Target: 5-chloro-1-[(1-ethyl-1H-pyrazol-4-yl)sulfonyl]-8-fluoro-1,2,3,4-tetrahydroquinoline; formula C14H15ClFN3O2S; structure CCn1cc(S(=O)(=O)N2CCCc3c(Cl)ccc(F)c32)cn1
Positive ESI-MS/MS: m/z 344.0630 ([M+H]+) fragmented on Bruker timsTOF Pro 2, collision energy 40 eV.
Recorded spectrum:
**abundant [over 30%]** 185.0409 / 184.0333 / 96.0691
**less abundant [5 to 30%]** 170.0181 / 161.0386 / 150.0714 / 149.0644 / 148.0568 / 81.0451
**low abundance [up to 5%]** 159.0234 / 95.0618 / 69.0452 / 68.0372
Collision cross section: 177.6
